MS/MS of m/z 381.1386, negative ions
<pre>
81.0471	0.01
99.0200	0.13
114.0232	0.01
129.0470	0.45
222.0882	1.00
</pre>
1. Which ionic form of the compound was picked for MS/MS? [M+HCOO]-
2. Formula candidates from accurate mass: C11H21F5N4S (-0.9 ppm), C13H19F3N4O3 (-1.6 ppm), C8H22F2N6O4S (+3.8 ppm), C16H27ClFO2P (-5.1 ppm); 56 CHNOPSFCl formulas within 10 ppm
3. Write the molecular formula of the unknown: C13H19F3N4O3
4. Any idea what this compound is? 2-({[1-(3,5-dimethyl-1,2-oxazol-4-yl)ethyl]carbamoyl}amino)-N-methyl-N-(2,2,2-trifluoroethyl)acetamide
5. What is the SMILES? Cc1noc(C)c1C(C)NC(=O)NCC(=O)N(C)CC(F)(F)F
6. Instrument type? Bruker timsTOF Pro 2
7. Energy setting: stepped 20/40/60 eV
8. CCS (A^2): 181.0
